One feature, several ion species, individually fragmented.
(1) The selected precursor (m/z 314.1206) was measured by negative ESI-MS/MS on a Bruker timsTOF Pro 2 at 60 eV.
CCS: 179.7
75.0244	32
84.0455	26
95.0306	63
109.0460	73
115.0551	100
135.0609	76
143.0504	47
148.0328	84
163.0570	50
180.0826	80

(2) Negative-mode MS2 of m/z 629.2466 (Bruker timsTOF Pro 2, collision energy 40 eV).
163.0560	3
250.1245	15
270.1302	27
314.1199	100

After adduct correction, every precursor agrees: 315.1279 from 314.1206 as [M-H]-; 315.1269 from 629.2466 as [2M-H]-.
FORMULA	C18H18FNO3
FRAGMENTS	from the [2M-H]- precursor, 314.1199 C18H17FNO3-; 270.1302 C17H17FNO-; 163.0560 C10H8FO-
SMILES	CC(Cc1cccc(F)c1)C(=O)NCc1ccc(C(=O)O)cc1
NAME	4-({2-[(3-fluorophenyl)methyl]propanamido}methyl)benzoic acid
